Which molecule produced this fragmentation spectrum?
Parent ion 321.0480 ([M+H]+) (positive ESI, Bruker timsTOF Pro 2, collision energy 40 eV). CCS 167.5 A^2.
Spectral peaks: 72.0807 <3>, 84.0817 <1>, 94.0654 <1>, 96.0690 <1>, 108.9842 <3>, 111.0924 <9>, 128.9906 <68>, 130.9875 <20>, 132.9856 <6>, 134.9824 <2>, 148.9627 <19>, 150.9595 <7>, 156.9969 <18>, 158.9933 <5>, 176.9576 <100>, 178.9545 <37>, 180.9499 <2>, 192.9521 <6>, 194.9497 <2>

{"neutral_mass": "320.0398", "precursor_ion": "C12H15ClFN2O3S+", "fragments": "176.9576 C6H3ClFOS+; 148.9627 C5H3ClFS+; 128.9906 C6H3ClF+", "diagnostic_ions": "72.0807 = valine immonium", "formula": "C12H14ClFN2O3S", "rdbe": "6", "groups": "lactam, sulfonamide, benzene ring, aryl fluoride, aryl chloride", "smiles": "CC1(C)CNC(=O)C1NS(=O)(=O)c1ccc(F)c(Cl)c1", "name": "3-chloro-N-(4,4-dimethyl-2-oxopyrrolidin-3-yl)-4-fluorobenzene-1-sulfonamide"}
